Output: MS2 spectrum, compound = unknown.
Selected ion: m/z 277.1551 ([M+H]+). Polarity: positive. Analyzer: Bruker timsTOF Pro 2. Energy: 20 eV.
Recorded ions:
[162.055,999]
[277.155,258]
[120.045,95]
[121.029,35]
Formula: C15H20N2O3
Name: N-[4-(3,5-dimethylmorpholine-4-carbonyl)phenyl]acetamide
Smiles: CC(=O)Nc1ccc(C(=O)N2C(C)COCC2C)cc1
